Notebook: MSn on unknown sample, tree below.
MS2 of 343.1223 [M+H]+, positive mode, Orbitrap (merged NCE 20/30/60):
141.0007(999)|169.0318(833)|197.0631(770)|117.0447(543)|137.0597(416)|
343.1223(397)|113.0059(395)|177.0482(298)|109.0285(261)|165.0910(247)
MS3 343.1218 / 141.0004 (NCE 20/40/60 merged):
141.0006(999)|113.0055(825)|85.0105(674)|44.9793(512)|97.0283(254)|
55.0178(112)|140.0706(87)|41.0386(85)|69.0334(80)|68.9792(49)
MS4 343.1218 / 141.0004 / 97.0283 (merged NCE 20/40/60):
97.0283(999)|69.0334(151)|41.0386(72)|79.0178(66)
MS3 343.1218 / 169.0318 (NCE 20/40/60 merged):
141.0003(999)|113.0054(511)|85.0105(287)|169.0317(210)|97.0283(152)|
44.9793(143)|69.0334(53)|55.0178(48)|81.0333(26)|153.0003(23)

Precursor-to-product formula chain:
C17H19N4O2S+, minus C9H10N4 gives C8H9O2S+
Formula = C17H18N4O2S
Smiles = c1cc(OCC)ccc1OCCSc1nnnn1-c1ccccc1
